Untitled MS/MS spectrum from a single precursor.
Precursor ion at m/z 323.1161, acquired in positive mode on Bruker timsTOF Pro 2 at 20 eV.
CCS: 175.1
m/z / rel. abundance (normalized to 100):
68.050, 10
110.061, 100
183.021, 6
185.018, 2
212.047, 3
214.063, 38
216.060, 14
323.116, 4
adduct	[M+H]+
precursor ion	C16H20ClN2O3+
formula	C16H19ClN2O3
groups	ester; methoxy; tertiary amine; benzene ring; aryl chloride
smiles	COC(=O)c1ccc(Cl)c(CN(C)Cc2c(C)noc2C)c1
